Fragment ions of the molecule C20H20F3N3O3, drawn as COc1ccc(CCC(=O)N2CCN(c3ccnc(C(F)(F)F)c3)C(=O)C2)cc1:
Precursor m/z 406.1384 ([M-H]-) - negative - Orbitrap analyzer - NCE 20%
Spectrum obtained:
strong (>30%): 406.1383 [C20H19F3N3O3-]
medium (5-30%): 228.0744 [C10H9F3N3-] 187.0478 [C8H6F3N2-] 179.0705 161.0323 [C6H4F3N2-]
weak (<5%): 388.1269 [C20H17F3N3O2-] 244.0700 [C10H9F3N3O-] 218.0816 [C12H12NO3-] 83.0608 [C4H7N2-]
